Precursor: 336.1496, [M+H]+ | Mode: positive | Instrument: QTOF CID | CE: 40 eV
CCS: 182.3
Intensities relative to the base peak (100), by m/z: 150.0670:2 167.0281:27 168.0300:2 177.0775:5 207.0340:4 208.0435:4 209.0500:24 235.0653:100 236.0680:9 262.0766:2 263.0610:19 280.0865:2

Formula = C15H21N5O2S
Name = N-tert-butyl-2-{[4-(6-methoxypyridin-3-yl)-4H-1,2,4-triazol-3-yl]sulfanyl}propanamide
Smiles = c1(OC)ccc(-n2cnnc2SC(C)C(=O)NC(C)(C)C)cn1
